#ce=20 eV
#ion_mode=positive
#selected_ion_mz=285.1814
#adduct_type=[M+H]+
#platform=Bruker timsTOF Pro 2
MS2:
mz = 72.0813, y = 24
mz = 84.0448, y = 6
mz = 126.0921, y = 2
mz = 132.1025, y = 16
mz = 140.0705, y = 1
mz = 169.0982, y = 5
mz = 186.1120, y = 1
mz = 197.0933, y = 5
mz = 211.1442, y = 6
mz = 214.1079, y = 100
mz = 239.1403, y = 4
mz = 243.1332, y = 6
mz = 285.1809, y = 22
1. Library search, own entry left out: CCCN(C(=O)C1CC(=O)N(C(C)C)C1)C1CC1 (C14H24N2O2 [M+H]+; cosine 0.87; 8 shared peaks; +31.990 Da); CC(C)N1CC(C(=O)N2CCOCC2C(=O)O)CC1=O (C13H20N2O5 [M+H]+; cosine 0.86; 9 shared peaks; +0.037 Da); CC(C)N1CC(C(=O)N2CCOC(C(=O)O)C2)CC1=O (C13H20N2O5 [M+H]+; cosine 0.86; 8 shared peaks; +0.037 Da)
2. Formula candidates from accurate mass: C14H24N2O4 (+1.8 ppm), C11H25FN2O5 (-2.2 ppm), C8H25N6O3P (+5.4 ppm), C14H27ClF2O (+8.0 ppm); 13 CHNOPSFCl formulas within 10 ppm
3. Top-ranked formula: C14H24N2O4
4. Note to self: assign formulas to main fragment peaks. 214.1079 C10H16NO4+; 211.1442 C11H19N2O2+; 132.1025 C6H14NO2+; 84.0448 C4H6NO+; 72.0813 C4H10N+
5. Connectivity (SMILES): CC(C)N1CC(C(=O)N(CC)CC(=O)OCC)CC1=O
